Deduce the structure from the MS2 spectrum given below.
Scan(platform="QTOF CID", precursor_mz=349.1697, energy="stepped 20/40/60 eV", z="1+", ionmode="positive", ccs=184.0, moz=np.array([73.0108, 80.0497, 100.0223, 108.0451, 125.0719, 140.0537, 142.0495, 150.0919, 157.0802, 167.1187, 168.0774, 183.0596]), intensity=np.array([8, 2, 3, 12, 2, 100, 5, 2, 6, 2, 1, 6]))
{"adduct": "[M+H]+", "formula": "C17H24N4O2S", "smiles": "n1cccc(CNC(=O)NC(C)(C)c2ncc(C)s2)c1OC(C)C"}
